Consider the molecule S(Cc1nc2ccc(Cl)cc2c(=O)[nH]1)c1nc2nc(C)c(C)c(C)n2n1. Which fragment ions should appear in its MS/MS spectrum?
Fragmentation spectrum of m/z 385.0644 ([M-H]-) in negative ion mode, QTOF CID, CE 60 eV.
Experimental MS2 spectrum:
m=66.0097;h=10|m=119.0619;h=34 "C7H7N2-"|m=135.9964;h=2|m=159.0671;h=6 "C8H7N4-"|m=160.0756;h=40|m=161.0836;h=100 "C8H9N4-"|m=191.0380;h=3|m=192.0107;h=17|m=222.9739;h=5 "C9H4ClN2OS-"
CCS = 190.7
